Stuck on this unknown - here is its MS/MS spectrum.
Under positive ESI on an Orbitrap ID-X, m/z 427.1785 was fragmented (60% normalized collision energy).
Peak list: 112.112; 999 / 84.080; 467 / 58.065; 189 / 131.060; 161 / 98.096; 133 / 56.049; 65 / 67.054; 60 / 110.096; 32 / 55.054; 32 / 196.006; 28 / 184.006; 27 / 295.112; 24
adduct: [M+H]+
formula: C22H26N4O3S
smiles: CCN1CCCC1CNS(=O)(=O)c1ccccc1-c1nc(-c2ccc(C)cc2)no1
name: N-[(1-ETHYLPYRROLIDIN-2-YL)METHYL]-2-[3-(4-METHYLPHENYL)-1,2,4-OXADIAZOL-5-YL]BENZENE-1-SULFONAMIDE
